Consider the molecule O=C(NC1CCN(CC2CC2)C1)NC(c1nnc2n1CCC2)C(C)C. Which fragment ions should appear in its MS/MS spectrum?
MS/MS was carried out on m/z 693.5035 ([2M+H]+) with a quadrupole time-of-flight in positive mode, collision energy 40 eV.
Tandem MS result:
347.256 999 C18H31N6O+
181.145 241 C9H17N4+
141.140 237 C8H17N2+
207.125 168 C10H15N4O+
Ion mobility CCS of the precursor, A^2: 259.9
